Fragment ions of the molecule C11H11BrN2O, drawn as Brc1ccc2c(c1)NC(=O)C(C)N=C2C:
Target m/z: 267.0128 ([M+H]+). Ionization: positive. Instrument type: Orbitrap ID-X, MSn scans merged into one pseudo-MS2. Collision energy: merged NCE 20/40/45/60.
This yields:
89.0386 7
90.0464 10
115.0543 6
117.0573 40 C8H7N+
142.0652 5 C10H8N+
143.0729 27 C10H9N+
195.9757 22 C8H7BrN+
197.9913 2 C8H9BrN+
221.9915 31 C10H9BrN+
222.9868 3 C9H8BrN2+
249.0023 8 C11H10BrN2+
267.0131 100 C11H12BrN2O+
